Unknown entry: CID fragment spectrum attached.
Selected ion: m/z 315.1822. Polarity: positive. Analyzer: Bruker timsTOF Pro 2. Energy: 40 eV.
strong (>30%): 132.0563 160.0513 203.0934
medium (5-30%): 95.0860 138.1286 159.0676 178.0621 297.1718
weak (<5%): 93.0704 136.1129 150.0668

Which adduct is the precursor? [M+H]+. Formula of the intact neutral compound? C17H22N4O2. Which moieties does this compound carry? amide, pyridine, morpholine, imidazole. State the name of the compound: 4-{3-methyl-3H-imidazo[4,5-b]pyridine-7-carbonyl}-1-oxa-4-azaspiro[5.5]undecane. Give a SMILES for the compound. Cn1cnc2c(C(=O)N3CCOC4(CCCCC4)C3)ccnc21.
